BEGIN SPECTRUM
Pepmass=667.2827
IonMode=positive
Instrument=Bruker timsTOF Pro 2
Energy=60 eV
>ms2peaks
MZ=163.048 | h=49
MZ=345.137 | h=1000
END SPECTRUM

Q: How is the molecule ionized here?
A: [2M+Na]+
Q: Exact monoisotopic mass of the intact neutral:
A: 322.1463
Q: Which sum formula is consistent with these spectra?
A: C15H22N4O2S
Q: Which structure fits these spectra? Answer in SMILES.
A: CC(C)(C)CC(O)CNC(=O)c1cn(Cc2cccs2)nn1
